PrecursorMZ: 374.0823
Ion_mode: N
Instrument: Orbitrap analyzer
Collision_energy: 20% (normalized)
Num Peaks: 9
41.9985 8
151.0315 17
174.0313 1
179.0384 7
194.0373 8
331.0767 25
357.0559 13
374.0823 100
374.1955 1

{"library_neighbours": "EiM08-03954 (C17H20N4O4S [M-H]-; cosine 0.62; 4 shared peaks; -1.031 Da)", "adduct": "[M-H]-", "formula": "C17H15ClFN5O2", "neutral_losses": "H3N (ammonia) to 357.0559; CHNO (isocyanic acid) to 331.0767", "smiles": "CCc1nc2ccc(Cl)cn2c1C(=O)Nc1ccc(F)c(NC(N)=O)c1"}
